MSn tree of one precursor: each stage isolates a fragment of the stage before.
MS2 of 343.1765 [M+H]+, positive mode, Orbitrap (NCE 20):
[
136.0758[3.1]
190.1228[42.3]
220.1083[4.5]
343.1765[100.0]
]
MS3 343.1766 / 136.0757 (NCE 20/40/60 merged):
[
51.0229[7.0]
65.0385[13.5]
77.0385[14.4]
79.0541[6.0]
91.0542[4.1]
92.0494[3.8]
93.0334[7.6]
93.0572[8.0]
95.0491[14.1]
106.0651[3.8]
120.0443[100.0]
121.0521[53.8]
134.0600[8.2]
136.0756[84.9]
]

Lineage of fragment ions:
C18H23N4O3+, minus C10H13N3O2 gives C8H10NO+
Q: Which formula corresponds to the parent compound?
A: C18H22N4O3
Q: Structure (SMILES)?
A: n1c(C(=O)NC2CCN(c3ccccc3OC)CC2)ccc(=O)n1C
